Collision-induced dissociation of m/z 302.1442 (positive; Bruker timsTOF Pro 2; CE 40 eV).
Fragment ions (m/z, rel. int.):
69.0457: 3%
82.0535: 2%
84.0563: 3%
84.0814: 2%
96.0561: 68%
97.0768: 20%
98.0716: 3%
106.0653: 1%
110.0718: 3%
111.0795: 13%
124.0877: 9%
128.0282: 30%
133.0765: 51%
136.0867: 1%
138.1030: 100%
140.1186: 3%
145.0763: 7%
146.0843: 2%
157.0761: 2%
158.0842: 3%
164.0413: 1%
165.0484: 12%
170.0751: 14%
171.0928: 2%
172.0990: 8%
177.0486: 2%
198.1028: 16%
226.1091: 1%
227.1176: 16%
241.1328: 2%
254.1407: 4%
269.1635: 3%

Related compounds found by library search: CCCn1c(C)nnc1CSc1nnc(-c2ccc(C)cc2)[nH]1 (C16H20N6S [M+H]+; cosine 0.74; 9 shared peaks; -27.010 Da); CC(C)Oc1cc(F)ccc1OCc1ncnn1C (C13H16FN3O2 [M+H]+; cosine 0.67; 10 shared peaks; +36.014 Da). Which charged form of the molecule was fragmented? [M+H]+. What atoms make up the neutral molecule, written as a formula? C15H19N5S. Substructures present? thioether; benzene ring; imidazole. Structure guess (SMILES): CCCn1c(C)nnc1CSc1nc2cc(C)ccc2[nH]1. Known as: 5-methyl-2-{[(5-methyl-4-propyl-4H-1,2,4-triazol-3-yl)methyl]sulfanyl}-1H-1,3-benzodiazole.
